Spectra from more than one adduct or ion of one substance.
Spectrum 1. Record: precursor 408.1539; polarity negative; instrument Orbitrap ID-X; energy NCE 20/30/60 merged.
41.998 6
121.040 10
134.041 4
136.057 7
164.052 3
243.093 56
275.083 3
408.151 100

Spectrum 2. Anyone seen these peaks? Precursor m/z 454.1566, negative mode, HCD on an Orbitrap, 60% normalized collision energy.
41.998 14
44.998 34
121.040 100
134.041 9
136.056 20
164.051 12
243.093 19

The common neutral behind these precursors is 409.1612 from 408.1539 as [M-H]-; 409.1584 from 454.1566 as [M+HCOO]-.
1. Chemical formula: C23H21F2N3O2
2. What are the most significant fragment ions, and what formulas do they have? from the [M+HCOO]- precursor, 164.051 C9H7FNO-, 136.056 C8H7FN-, 134.041 C8H5FN-, 121.040 C6H5N2O-, 41.998 CNO-
3. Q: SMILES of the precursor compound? c1c(C(=O)NCc2ccc(F)c(C)c2)cncc1C(=O)NCc1ccc(F)c(C)c1
